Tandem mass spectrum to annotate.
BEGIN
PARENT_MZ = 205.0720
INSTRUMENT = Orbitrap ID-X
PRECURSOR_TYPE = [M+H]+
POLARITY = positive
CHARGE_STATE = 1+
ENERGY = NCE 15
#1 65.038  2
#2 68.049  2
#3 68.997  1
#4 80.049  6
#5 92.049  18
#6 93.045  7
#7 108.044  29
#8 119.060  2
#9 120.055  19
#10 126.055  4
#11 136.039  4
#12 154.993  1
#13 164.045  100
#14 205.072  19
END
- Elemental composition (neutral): C9H8N4O2
- Key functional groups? carboxylic acid, pyridine
- Structure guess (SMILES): c1(C)nn(-c2cccnc2)nc1C(=O)O
